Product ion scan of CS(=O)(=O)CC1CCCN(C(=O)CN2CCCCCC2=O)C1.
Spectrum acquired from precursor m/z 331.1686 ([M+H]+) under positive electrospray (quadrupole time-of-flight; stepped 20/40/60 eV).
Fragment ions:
98.0975[46]|126.0926[65]|154.0875[100]|178.0906[4]
Collision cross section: 171.6
